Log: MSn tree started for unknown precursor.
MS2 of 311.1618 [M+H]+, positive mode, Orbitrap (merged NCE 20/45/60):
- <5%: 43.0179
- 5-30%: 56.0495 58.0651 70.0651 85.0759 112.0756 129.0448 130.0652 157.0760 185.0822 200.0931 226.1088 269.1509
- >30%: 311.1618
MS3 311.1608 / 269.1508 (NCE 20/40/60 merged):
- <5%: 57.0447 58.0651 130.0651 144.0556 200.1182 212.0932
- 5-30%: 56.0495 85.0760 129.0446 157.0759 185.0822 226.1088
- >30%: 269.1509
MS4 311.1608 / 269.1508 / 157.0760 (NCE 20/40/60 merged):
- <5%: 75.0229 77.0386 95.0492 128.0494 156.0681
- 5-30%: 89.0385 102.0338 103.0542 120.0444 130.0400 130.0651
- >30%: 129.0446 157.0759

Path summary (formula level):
C16H19N6O+, minus C2H2O gives C14H17N6+
{"formula": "C16H18N6O", "smiles": "CC(=O)N1CCN(c2nn3c(C)nnc3c3ccccc23)CC1", "name": "1-(4-{3-methyl-[1,2,4]triazolo[3,4-a]phthalazin-6-yl}piperazin-1-yl)ethan-1-one"}
